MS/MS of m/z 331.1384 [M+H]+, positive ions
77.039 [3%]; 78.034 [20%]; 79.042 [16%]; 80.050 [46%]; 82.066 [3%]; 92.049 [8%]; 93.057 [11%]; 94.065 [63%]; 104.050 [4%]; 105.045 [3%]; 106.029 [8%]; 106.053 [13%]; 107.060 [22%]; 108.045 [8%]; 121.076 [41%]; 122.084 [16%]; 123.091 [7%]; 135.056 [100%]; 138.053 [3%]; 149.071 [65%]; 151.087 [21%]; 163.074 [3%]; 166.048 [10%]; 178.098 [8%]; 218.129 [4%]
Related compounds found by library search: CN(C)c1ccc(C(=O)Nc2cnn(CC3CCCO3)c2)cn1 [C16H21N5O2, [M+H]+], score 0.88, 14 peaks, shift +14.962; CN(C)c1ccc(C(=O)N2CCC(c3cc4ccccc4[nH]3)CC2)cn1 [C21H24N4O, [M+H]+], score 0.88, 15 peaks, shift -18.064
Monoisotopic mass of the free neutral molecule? 330.1304
Candidate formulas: C14H17F3N4O2 (+2.3 ppm), C19H20ClFN2 (+3.7 ppm), C11H24ClFN4O2S (+5.7 ppm), C13H21F3O6 (+6.4 ppm); 58 CHNOPSFCl formulas within 10 ppm
Neutral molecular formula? C14H17F3N4O2
Fragmentation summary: 151.087 C8H11N2O+, 149.071 C8H9N2O+, 135.056 C7H7N2O+, 122.084 C7H10N2+, 121.076 C7H9N2+, 107.060 C6H7N2+, 80.050 C5H6N+, 78.034 C5H4N+
Functional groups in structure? amide, pyridine, pyrrolidine, trifluoromethyl
Q: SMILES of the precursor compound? CN(C)c1ccc(C(=O)N2CC(C(N)=O)C(C(F)(F)F)C2)cn1
Instrument: Bruker timsTOF Pro 2
Which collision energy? 60 eV
CCS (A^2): 173.6
